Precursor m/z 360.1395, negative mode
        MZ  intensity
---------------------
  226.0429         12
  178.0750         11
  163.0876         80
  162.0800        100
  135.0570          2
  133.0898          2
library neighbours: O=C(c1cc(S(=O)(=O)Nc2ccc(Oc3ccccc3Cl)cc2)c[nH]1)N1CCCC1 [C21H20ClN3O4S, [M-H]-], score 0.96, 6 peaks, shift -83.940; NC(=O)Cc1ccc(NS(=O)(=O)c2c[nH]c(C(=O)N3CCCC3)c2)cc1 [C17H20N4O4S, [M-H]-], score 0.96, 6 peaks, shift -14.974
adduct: [M-H]-
neutral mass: 361.1460
formula: C18H23N3O3S
fragments: 163.0876 C9H11N2O-, 162.0800 C9H10N2O-
smiles: CC(C)c1ccc(NS(=O)(=O)c2c[nH]c(C(=O)N3CCCC3)c2)cc1
instrument: Bruker timsTOF Pro 2
collision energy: 40 eV
ccs: 189.7
